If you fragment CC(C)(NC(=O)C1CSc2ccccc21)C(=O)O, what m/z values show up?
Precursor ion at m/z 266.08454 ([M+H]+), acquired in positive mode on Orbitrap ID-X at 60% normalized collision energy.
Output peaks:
(58.06507 | 39) (91.05420 | 55) (135.02644 | 100)
